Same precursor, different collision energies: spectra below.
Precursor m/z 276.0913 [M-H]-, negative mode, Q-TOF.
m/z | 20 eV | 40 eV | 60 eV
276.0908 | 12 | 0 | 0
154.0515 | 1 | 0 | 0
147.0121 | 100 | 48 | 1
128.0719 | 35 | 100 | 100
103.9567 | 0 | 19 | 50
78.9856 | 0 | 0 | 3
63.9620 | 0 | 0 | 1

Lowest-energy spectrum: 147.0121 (C5H7O3S-) on top. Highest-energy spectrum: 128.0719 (C6H10NO2-) on top.
1. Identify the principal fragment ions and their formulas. 147.0121 C5H7O3S-, 128.0719 C6H10NO2-, 103.9567 C2O3S-
2. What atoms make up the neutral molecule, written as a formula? C11H19NO5S
3. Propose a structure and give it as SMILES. CC(C)S(=O)(=O)CC(=O)NC1(C(=O)O)CCCC1
